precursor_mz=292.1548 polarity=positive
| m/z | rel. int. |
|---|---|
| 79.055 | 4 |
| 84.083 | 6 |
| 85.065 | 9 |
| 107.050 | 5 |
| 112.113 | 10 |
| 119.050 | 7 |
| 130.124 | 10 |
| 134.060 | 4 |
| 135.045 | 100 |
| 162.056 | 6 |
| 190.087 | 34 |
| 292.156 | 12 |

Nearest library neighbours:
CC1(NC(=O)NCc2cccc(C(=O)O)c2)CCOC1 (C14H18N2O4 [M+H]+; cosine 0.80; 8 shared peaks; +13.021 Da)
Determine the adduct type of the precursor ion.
[M+H]+
What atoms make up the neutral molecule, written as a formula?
C16H21NO4
Fragment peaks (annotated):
190.087 C11H12NO2+; 162.056 C9H8NO2+; 135.045 C8H7O2+; 130.124 C7H16NO+; 119.050 C8H7O+; 112.113 C7H14N+; 85.065 C5H9O+; 84.083 C5H10N+
SMILES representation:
CCN(C(=O)Cc1cccc(C(=O)O)c1)C1CCCOC1
MS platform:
Bruker timsTOF Pro 2
Which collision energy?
40 eV
Collision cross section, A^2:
164.8
